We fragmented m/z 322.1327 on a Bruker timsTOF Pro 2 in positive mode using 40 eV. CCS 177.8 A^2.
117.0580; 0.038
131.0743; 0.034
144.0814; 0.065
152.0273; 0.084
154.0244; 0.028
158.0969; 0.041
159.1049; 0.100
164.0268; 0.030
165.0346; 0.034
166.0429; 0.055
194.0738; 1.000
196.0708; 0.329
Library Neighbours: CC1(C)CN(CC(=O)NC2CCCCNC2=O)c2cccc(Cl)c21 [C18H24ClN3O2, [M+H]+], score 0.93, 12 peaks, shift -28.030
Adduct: [M+H]+
Formula: C16H20ClN3O2
Groups: amide, lactam, aniline nitrogen, benzene ring, piperazine, aryl chloride
Smiles: CC1(C)CN(CC(=O)N2CCNC(=O)C2)c2cccc(Cl)c21
